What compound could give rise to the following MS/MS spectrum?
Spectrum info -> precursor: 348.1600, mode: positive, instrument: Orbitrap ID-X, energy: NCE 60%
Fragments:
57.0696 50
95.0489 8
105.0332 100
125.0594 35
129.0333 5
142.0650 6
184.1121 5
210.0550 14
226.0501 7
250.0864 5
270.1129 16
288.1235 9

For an [M+H]+ ion, the uncharged species has mass 348.1600 - 1.0073 = 347.1527 Da.
28 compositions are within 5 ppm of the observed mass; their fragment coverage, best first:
C22H21NO3 +1.7 ppm, 97%
C12H22FN7O2S -3.6 ppm, 94%
C13H23FN5O3P +1.4 ppm, 92%
C12H19F2N7O3 +2.8 ppm, 92%
We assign C22H21NO3, which fits the MS/MS peaks best (+1.7 ppm; RDBE = 13).
The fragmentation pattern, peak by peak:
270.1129 C16H16NO3+, loss of benzene (C6H6)
250.0864 C16H12NO2+, loss of C6H10O
226.0501 C13H8NO3+, loss of C9H14
210.0550 C13H8NO2+, loss of C9H14O
184.1121 C13H14N+, loss of C9H8O3
142.0650 C10H8N+, loss of C12H14O3
105.0332 C7H5O+, loss of C15H17NO2; benzoyl
57.0696 C4H9+, loss of C18H13NO3; butyl cation
Pieces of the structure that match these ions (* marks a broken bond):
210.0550 *CCc1c(O)[nH]c(-c2ccccc2)c(*)c1=O
105.0332 *C(=O)c1ccccc1
57.0696 *CCCC
It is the C22H21NO3 compound drawn as CCCCc1c(O)[nH]c(-c2ccccc2)c(C(=O)c2ccccc2)c1=O.
